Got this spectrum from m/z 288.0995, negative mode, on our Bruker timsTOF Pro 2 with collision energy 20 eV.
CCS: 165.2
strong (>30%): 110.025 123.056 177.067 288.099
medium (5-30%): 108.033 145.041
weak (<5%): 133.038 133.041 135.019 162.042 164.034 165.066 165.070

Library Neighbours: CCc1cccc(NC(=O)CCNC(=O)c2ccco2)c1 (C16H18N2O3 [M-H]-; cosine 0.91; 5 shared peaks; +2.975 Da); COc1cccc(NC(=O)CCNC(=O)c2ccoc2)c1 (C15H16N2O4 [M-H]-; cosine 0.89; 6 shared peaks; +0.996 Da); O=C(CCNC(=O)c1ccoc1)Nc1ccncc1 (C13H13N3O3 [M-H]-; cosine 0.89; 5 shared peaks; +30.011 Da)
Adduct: [M-H]-
Formula: C14H15N3O4
Fragments: 177.067 C9H9N2O2-, 145.041 C8H5N2O-, 123.056 C6H7N2O-, 110.025 C5H4NO2-, 108.033 C5H4N2O-
Smiles: COc1ncccc1NC(=O)CCNC(=O)c1ccoc1
